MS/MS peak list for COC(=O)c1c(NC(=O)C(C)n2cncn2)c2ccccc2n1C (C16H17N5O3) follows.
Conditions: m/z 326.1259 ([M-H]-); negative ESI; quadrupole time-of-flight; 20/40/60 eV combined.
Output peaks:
68.0255 65 [C2H2N3-]
200.0228 25
215.0464 188 [C11H7N2O3-]
234.0788 44 [C13H8N5-]
235.0866 141
250.1104 330 [C14H12N5-]
282.1365 78 [C15H16N5O-]
294.1004 63 [C15H12N5O2-]
326.1258 1000 [C16H16N5O3-]
